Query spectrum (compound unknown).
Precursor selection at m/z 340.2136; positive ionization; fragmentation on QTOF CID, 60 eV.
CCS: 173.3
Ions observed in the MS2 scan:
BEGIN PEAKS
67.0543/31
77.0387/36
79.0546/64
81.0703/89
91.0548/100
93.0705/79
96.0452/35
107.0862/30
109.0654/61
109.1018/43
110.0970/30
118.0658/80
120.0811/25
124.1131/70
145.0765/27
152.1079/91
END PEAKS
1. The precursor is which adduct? [M+H]+
2. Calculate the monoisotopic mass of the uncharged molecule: 339.2059
3. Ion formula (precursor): C19H26N5O+
4. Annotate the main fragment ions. 152.1079 C9H14NO+; 91.0548 C7H7+; 81.0703 C6H9+
5. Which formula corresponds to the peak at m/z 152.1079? C9H14NO+
6. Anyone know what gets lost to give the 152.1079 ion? C10H12N4
7. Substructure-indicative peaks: 91.0548 = benzyl/tropylium, 77.0387 = phenyl
8. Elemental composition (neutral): C19H25N5O
9. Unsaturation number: 10
10. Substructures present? amide, secondary amine, benzene ring, piperidine, pyrrolidine
11. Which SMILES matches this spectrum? O=C(CC1CC2CCC(C1)N2)NCc1ccc(Cn2cncn2)cc1
